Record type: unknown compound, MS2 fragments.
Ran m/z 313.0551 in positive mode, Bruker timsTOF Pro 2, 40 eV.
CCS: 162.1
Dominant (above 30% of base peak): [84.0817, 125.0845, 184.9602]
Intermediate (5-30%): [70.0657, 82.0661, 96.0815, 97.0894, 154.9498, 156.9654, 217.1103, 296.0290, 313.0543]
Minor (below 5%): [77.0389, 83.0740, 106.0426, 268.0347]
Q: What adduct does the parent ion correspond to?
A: [M+H]+
Q: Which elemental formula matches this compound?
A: C13H17BrN2O2
Q: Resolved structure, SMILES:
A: NCC1CCCN1C(=O)COc1cccc(Br)c1
